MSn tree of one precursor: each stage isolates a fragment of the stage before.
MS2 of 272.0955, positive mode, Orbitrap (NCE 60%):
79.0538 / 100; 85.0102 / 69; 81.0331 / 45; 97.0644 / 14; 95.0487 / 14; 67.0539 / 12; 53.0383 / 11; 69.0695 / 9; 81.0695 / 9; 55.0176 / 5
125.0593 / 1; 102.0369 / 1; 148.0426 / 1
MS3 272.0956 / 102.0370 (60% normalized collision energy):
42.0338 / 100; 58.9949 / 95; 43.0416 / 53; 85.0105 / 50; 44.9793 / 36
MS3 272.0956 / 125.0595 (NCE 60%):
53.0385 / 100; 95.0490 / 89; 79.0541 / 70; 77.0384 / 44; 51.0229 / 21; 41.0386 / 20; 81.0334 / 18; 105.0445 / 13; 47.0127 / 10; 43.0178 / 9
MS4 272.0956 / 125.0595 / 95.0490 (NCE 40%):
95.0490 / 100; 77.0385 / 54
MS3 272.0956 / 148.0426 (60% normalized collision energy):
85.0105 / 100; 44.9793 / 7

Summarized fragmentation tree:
C12H18NO4S+, minus C8H10O4 gives C4H8NS+
C12H18NO4S+, minus C5H9NO2S gives C7H9O2+, minus CH2O gives C6H7O+
C12H18NO4S+, minus C7H8O2 gives C5H10NO2S+
Precursor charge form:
[M+H]+
Deduce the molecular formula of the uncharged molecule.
C12H17NO4S
Which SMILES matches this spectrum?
O=C(O)C1CC(NC(=O)C2CC3CCC2O3)CS1
